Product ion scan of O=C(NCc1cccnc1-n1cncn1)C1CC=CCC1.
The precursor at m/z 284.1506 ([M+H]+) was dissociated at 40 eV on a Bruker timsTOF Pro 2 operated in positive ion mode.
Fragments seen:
strong (>30%): 79.054 [C6H7+] 81.070 [C6H9+] 159.067 [C8H7N4+]
medium (5-30%): 107.061 [C6H7N2+] 132.056 149.083 176.094 [C8H10N5+]
Collision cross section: 164.7
